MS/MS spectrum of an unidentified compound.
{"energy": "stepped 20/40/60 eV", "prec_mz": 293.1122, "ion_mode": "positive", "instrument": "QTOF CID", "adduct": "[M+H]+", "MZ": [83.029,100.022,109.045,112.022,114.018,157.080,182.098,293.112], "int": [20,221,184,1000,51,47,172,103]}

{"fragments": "112.022 C5H6NS+; 109.045 C7H6F+; 100.022 C4H6NS+", "diagnostic_ions": "109.045 = fluorobenzyl", "formula": "C15H17FN2OS", "rdbe": "8", "smiles": "CCN(CCc1nccs1)C(=O)Cc1cccc(F)c1"}
